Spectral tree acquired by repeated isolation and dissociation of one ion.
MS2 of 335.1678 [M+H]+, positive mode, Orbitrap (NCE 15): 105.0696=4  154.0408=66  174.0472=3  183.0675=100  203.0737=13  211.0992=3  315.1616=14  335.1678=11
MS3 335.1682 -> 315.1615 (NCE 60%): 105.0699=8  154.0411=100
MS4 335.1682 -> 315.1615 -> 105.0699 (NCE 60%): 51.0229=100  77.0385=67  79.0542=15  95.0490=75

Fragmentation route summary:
C17H21F2N4O+ -(FH)-> C17H20FN4O+
- Neutral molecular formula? C17H20F2N4O
- Candidate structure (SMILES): Cn1ncc(NC(=O)N2CC(C)(C)C2c2ccccc2)c1C(F)F
